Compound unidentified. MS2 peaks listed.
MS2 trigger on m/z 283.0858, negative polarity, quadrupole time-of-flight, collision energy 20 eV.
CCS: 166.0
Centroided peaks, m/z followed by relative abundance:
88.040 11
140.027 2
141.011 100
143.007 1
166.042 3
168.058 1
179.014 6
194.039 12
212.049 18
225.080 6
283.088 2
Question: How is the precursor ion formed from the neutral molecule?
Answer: [M-H]-
Question: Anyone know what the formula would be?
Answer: C13H17ClN2O3
Question: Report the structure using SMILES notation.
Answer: CNC(=O)C(C)NC(=O)COc1ccc(Cl)cc1C
